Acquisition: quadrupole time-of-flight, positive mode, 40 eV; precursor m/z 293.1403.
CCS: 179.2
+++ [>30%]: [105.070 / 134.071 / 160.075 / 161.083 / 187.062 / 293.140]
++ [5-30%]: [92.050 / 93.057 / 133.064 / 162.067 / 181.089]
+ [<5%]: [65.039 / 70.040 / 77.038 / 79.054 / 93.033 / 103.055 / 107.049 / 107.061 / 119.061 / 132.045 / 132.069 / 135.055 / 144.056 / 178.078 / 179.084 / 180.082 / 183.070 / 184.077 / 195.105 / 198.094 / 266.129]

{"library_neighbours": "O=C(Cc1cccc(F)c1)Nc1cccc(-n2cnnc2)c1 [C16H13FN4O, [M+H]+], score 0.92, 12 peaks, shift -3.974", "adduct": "[M+H]+", "neutral_mass": "292.1324", "formula": "C17H16N4O", "fragments": "187.062 C9H7N4O+; 181.089 C13H11N+; 180.082 C13H10N+; 161.083 C8H9N4+; 133.064 C9H9O+; 105.070 C8H9+; 93.057 C6H7N+; 92.050 C6H6N+", "groups": "amide; benzene ring", "smiles": "c1nncn1-c1cccc(NC(=O)Cc2ccccc2C)c1", "name": "2-(2-methylphenyl)-N-[3-(4H-1,2,4-triazol-4-yl)phenyl]acetamide"}
